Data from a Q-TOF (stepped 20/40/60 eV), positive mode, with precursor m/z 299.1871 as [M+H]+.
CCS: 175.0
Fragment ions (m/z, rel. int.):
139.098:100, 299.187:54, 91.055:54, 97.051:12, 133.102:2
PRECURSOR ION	C17H23N4O+
FORMULA	C17H22N4O
RDBE	9
SMILES	CCCC(C(=O)Nc1nnc2n1CCCC2)c1ccccc1
